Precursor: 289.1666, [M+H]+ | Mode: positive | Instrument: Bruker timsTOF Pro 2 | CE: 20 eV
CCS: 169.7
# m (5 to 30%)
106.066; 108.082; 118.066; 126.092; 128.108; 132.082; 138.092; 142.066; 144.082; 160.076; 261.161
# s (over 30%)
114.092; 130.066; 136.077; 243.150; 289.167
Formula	C15H20N4O2
Groups	alcohol, tertiary amine, benzene ring, morpholine
Smiles	CC1COCCN1Cc1cn(-c2ccccc2CO)nn1
